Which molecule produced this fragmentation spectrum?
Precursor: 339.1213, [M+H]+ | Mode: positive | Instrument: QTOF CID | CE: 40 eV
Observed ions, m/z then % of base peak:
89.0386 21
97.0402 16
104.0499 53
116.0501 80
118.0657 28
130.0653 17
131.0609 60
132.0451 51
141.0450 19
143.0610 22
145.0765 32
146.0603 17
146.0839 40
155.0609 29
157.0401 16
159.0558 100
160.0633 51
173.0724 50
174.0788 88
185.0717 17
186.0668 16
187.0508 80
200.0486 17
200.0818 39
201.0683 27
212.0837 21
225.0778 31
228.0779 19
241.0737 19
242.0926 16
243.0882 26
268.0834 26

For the [M+H]+ case the neutral comes to 339.1213 - 1.0073 = 338.1140 Da.
There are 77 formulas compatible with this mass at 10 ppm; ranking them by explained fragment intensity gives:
C16H14N6O3 +3.8 ppm, 98%
C13H15FN6O4 +0.4 ppm, 95%
C14H19N4O4P -1.1 ppm, 93%
C15H19ClN4O3 -1.6 ppm, 88%
Coverage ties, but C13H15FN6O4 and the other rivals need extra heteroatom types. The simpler C16H14N6O3 is right (+3.8 ppm; RDBE 13).
Proposed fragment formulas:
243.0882 C12H11N4O2+, loss of C4H4N2O
225.0778 C12H9N4O+, loss of C4H6N2O2
173.0724 C10H9N2O+, loss of C6H6N4O2
159.0558 C9H7N2O+, loss of C7H8N4O2
155.0609 C10H7N2+, loss of C6H8N4O3
146.0839 C9H10N2+, loss of C7H5N4O3
145.0765 C9H9N2+, loss of C7H6N4O3
143.0610 C9H7N2+, loss of C7H8N4O3
131.0609 C8H7N2+, loss of C8H8N4O3
Structural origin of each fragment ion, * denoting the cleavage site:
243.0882 *c1noc(-c2cc(C3CC3)nc3onc(C)c23)n1
173.0724 *c1cc(C2CC2)nc2onc(C)c12
159.0558 *c1cc(C2CC2)nc2onc(*)c12
Final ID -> Cc1nc(Cc2noc(-c3cc(C4CC4)nc4onc(C)c34)n2)no1 | C16H14N6O3
